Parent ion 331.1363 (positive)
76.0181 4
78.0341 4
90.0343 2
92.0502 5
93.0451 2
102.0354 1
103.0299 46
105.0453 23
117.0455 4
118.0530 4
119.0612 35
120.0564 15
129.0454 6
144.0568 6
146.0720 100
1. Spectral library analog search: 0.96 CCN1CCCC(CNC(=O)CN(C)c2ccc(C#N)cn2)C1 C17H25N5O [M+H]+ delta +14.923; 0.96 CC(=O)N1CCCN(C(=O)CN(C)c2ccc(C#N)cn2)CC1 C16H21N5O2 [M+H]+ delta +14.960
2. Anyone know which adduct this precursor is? [M+H]+
3. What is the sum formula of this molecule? C17H16F2N4O
4. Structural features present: amide, nitrile, benzene ring, pyridine, aryl fluoride
5. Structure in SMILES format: CN(CC(=O)NCCc1cc(F)cc(F)c1)c1ccc(C#N)cn1
6. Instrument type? Bruker timsTOF Pro 2
7. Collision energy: 60 eV
8. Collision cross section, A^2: 173.3
